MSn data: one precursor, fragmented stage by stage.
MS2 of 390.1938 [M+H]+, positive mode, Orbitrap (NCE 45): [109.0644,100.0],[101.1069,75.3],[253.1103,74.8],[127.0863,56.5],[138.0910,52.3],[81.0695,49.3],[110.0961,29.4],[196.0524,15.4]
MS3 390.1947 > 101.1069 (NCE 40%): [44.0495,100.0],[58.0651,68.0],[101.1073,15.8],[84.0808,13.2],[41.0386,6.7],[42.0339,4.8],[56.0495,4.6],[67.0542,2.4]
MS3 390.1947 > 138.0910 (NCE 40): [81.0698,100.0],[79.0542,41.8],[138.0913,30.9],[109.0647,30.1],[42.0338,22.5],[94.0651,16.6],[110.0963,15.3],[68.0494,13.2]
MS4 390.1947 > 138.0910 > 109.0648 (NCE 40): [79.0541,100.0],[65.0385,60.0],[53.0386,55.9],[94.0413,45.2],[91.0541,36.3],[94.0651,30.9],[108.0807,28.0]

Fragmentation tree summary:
C21H29ClN3O2+ -(C16H16ClNO2)-> C5H13N2+
C21H29ClN3O2+ -(C13H17ClN2O)-> C8H12NO+ -(CH3N)-> C7H9O+
1. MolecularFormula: C21H28ClN3O2
2. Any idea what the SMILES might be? C(=O)(Cc1cccc(Cl)c1)N1CCN(C(=O)C2CC23CCNCC3)CC1C
